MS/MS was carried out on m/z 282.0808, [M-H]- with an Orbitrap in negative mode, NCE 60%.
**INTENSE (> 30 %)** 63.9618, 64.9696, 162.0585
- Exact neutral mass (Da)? 283.0878
- What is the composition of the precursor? C13H16NO4S-
- Deduce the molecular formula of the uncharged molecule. C13H17NO4S
- Ring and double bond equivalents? 6
- Structure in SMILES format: O=C(O)c1cccc(S(=O)(=O)N2CCCCCC2)c1
